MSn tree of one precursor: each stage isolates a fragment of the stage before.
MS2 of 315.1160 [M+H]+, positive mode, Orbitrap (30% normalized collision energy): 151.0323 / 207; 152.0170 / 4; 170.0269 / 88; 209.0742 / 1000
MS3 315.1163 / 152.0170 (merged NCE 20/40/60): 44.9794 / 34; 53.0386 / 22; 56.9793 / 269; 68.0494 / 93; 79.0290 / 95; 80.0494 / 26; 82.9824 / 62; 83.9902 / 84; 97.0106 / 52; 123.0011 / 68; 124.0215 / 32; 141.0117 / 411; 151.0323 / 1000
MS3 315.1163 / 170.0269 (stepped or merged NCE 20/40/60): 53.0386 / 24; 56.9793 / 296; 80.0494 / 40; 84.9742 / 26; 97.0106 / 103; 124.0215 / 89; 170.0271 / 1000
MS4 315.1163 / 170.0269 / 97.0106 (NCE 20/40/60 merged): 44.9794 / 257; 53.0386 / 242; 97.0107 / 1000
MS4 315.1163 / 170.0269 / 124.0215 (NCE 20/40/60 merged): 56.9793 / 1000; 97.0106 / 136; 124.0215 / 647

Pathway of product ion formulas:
C17H19N2O2S+, minus C10H13NO gives C7H6NOS+
Question: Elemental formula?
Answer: C17H18N2O2S
Question: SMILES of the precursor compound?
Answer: CC1COc2ccccc2CN1C(=O)c1csc(C2CC2)n1
